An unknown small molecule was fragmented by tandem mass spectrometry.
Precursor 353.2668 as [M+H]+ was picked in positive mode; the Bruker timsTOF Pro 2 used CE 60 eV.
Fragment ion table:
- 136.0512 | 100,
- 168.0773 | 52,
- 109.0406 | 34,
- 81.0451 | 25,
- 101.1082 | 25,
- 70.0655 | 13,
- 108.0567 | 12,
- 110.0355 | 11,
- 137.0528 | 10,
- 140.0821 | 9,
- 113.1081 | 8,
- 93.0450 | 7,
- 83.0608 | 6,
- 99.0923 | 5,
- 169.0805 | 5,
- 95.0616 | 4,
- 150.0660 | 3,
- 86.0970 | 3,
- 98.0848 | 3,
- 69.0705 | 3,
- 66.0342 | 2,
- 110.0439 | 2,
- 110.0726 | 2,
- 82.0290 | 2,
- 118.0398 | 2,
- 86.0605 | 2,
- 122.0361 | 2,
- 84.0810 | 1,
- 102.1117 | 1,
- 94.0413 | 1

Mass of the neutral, [M+H]+ basis: 353.2668 - 1.0073 = 352.2595 Da
Searched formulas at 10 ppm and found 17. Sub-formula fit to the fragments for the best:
C14H33FN6O3 -0.8 ppm, 65%
C17H32N6O2 +2.4 ppm, 94%
C12H33ClN10 +4.8 ppm, 78%
C21H36O4 -5.2 ppm, 55%
C15H31F3N6 +9.4 ppm, 54%
Consensus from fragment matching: C17H32N6O2 (+2.4 ppm error, RDBE 5).
Key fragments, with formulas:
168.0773 C7H10N3O2+, loss of C10H23N3
136.0512 C6H6N3O+, loss of C11H27N3O
109.0406 C5H5N2O+, loss of C12H28N4O
101.1082 C5H13N2+, loss of C12H20N4O2
81.0451 C4H5N2+, loss of C13H28N4O2
Verdict: N(CC(C(C)C)N1CCN(C)CC1)C(=O)Nc1cnn(CCOC)c1 (formula C17H32N6O2).
